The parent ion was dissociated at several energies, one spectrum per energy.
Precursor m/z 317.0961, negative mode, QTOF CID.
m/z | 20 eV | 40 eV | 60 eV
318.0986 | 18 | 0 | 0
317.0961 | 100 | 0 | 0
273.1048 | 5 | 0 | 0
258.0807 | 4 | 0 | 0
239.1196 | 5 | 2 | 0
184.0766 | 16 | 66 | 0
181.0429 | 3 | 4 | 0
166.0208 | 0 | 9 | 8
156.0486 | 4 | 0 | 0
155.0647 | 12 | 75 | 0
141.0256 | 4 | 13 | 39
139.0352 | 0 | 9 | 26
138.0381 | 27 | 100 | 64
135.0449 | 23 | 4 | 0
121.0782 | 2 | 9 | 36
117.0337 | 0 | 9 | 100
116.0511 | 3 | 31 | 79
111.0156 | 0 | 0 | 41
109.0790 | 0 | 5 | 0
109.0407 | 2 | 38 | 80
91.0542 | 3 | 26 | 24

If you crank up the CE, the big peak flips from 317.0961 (C16H17N2O3S-) to 117.0337 (C8H5O-).
Adduct: [M-H]-
Fragments: 155.0647 C7H11N2S-; 139.0352 C6H7N2S-; 138.0381 C7H8NS-; 135.0449 C8H7O2-; 117.0337 C8H5O-; 116.0511 C8H6N-; 111.0156 C5H5NS-; 91.0542 C7H7-
Formula: C16H18N2O3S
Smiles: c1cc(C(=O)O)ccc1CC(=O)NC(C)c1csc(CC)n1
